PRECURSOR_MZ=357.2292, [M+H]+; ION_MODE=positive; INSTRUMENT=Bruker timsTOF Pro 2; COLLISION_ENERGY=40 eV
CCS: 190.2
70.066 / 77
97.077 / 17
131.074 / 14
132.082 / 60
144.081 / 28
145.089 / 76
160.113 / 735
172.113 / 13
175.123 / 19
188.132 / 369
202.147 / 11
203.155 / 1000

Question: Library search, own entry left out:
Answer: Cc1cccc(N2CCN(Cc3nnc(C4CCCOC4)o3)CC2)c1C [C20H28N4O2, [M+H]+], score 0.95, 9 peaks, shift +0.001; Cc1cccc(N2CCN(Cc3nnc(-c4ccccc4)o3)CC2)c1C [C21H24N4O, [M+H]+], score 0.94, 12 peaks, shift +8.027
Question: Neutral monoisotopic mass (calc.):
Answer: 356.2212
Question: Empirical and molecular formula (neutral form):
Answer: C20H28N4O2
Question: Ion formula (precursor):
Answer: C20H29N4O2+
Question: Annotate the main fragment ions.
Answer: 203.155 C13H19N2+; 188.132 C12H16N2+; 160.113 C11H14N+; 145.089 C10H11N+; 132.082 C9H10N+; 70.066 C4H8N+
Question: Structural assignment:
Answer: C1CCC(c2nnc(CN3CCN(c4cc(C)ccc4C)CC3)o2)CO1
